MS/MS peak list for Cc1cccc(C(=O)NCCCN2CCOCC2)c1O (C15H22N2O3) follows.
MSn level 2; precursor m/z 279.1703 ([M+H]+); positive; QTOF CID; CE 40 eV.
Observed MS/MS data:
77.0389(22) "C6H5+"|100.0763(31) "C5H10NO+"|107.0498(25) "C7H7O+"|128.1079(61) "C7H14NO+"|135.0449(1000) "C8H7O2+"|192.1026(122) "C11H14NO2+"
Ion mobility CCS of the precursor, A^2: 164.6
